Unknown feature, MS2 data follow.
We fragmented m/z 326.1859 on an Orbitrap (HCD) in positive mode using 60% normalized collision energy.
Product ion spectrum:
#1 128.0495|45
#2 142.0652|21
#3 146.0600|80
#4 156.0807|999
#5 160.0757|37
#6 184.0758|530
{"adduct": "[M+H]+", "formula": "C19H23N3O2", "smiles": "CNC(=O)C1CCN(C(=O)CCc2ccc3ccccc3n2)CC1"}
